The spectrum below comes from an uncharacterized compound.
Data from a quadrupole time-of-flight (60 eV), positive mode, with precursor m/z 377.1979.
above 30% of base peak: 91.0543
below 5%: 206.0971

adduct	[M+H]+
diagnostic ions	91.0543 = benzyl/tropylium
formula	C22H24N4O2
rdbe	13
groups	amide; tertiary amine; benzene ring; indole; piperazine
smiles	NC(=O)CN1CCN(C(=O)c2cn(Cc3ccccc3)c3ccccc23)CC1
